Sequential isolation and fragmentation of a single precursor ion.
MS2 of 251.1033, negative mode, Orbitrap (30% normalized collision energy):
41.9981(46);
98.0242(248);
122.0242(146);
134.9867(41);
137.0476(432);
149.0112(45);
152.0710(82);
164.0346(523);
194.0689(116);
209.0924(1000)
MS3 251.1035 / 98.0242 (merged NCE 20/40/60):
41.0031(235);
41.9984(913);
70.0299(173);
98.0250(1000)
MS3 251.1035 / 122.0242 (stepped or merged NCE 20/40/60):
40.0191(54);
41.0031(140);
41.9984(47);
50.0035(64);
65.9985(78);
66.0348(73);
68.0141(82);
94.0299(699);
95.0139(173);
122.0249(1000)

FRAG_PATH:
C12H15N2O4-, minus C8H11NO2 gives C4H4NO2-
Adduct	[M-H]-
Formula	C12H16N2O4
Smiles	COc1ccc(OC)c(NC(=O)CNC(C)=O)c1
